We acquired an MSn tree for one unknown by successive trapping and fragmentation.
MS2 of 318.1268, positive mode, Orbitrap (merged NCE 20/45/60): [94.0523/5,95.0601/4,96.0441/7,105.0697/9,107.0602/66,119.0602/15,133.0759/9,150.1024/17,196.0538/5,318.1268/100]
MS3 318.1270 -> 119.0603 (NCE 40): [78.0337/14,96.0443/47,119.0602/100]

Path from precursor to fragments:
C16H20N3O2S+ -(C9H13NO2S)-> C7H7N2+
Ion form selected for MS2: [M+H]+. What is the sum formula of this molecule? C16H19N3O2S. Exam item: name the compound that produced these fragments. 2-phenyl-N-[1-(pyridin-2-yl)azetidin-3-yl]ethane-1-sulfonamide. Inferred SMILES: C1(NS(=O)(=O)CCc2ccccc2)CN(c2ccccn2)C1.
